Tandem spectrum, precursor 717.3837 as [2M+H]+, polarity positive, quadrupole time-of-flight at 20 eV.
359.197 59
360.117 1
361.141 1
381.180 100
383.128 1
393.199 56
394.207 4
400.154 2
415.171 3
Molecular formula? C20H26N2O4. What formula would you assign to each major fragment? 359.197 C20H27N2O4+.
